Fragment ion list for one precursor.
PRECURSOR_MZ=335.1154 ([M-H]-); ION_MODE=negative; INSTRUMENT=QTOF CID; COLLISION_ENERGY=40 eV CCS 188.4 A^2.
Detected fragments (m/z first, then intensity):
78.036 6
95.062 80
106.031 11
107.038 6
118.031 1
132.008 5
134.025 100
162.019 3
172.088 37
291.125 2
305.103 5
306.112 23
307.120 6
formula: C18H16N4O3
smiles: Cc1cc(C)n(-c2ccc(C(=O)Nc3ccc4c(c3)OCO4)cn2)n1
name: N-(1,3-dioxaindan-5-yl)-6-(3,5-dimethyl-1H-pyrazol-1-yl)pyridine-3-carboxamide
